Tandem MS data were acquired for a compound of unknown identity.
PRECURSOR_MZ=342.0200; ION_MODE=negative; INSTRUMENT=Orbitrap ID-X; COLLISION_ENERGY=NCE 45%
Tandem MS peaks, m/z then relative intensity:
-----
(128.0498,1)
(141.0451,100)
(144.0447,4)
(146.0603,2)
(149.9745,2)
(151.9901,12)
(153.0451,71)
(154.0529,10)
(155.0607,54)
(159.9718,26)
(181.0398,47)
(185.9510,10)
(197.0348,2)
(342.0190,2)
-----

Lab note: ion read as [M-H]-, so M = 342.0200 + 1.0073 = 343.0273 Da.
56 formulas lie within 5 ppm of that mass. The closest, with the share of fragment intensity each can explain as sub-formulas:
C7H9Cl2F2N9O -0.7 ppm, 100%
C16H11ClN3O2P -1.4 ppm, 100%
C17H11Cl2N3O -1.9 ppm, 100%
Coverage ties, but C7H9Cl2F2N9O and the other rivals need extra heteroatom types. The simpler C17H11Cl2N3O is right (-1.9 ppm; RDBE 13).
Annotated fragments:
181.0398 C11H5N2O-, loss of C6H5Cl2N
159.9718 C6H4Cl2N-, loss of C11H6N2O
155.0607 C10H7N2-, loss of C7H3Cl2NO
153.0451 C10H5N2-, loss of C7H5Cl2NO
141.0451 C9H5N2-, loss of C8H5Cl2NO
Fragment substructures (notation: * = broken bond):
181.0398 *C(=O)Cn1cc(C#N)c2ccccc21
159.9718 *Nc1cccc(Cl)c1Cl
155.0607 *Cn1cc(C#N)c2ccccc21
153.0451 *Cn1cc(C#N)c2ccccc21
The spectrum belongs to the C17H11Cl2N3O compound N#Cc1cn(CC(=O)Nc2cccc(Cl)c2Cl)c2ccccc12.
